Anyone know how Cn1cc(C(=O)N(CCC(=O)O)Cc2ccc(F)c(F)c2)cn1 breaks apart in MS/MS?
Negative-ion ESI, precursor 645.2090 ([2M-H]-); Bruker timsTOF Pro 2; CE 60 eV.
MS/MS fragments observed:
81.045 8 C4H5N2-
168.026 6 C8H4F2NO-
209.053 4
250.080 100 C12H10F2N3O-
Ion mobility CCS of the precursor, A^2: 244.9
